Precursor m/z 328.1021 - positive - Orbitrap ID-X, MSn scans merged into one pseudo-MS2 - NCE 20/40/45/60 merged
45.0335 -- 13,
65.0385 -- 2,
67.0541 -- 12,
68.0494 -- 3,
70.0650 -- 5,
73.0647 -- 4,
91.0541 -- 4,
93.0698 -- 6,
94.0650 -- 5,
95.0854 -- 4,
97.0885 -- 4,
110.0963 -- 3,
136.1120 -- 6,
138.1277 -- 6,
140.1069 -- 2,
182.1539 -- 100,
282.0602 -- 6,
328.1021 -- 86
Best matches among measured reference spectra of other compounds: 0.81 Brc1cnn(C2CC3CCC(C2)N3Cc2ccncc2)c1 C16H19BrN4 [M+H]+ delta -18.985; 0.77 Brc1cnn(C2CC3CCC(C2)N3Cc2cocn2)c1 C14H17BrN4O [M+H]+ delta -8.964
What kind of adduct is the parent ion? [M+H]+
Deduce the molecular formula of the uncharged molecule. C14H22BrN3O
Which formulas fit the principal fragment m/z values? 282.0602 C12H17BrN3+; 182.1539 C11H20NO+; 138.1277 C9H16N+; 136.1120 C9H14N+; 93.0698 C7H9+; 70.0650 C4H8N+; 67.0541 C5H7+; 45.0335 C2H5O+
Neutral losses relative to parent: C2H6O (ethanol) to 282.0602
Can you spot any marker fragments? 70.0650 = pyrrolinium (proline/pyrrolidine immonium)
Output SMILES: CCOCCN1C2CCC1CC(n1cc(Br)cn1)C2
